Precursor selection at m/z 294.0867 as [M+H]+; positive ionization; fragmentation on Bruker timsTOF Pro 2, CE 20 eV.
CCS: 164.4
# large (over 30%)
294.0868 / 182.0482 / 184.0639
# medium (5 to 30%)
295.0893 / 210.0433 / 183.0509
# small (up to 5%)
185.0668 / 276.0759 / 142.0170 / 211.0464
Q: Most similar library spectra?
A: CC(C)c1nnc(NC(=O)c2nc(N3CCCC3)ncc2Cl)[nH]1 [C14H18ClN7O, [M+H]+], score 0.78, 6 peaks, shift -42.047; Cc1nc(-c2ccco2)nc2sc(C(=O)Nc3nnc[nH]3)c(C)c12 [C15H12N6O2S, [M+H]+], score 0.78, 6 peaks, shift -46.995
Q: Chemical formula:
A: C11H12ClN7O
Q: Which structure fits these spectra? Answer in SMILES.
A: O=C(Nc1nnc[nH]1)c1nc(N2CCCC2)ncc1Cl
